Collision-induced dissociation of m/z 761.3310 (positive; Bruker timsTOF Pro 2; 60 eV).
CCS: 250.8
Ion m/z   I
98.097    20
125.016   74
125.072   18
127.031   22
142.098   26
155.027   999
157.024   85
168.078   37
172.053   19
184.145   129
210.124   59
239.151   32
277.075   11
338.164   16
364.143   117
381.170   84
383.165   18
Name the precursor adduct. [2M+H]+
Which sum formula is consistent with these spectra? C18H25ClN4O3
Label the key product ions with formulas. 364.143 C18H23ClN3O3+; 210.124 C10H16N3O2+; 184.145 C9H18N3O+; 155.027 C8H8ClO+; 125.016 C7H6Cl+
What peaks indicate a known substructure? 125.016 = chlorobenzyl
Structure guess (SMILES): COc1ccc(Cl)cc1CNC(=O)N1CCC2C(C1)NC(=O)N2C(C)C
